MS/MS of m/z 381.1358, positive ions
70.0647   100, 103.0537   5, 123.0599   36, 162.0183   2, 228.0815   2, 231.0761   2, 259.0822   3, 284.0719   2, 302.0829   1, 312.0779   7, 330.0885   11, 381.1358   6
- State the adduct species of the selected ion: [M+H]+
- State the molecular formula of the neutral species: C20H17FN4O3
- Key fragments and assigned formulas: 330.0885 C19H12N3O3+; 312.0779 C16H11FN3O3+; 123.0599 C8H8F+; 103.0537 C8H7+; 70.0647 C4H8N+
- SMILES: O=C1c2cc3nnn(CCc4cccc(F)c4)c(=O)c3cc2OCN1C1CC1
- Identify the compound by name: Tulrampator
- Instrument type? Orbitrap ID-X
- Energy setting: NCE 30%
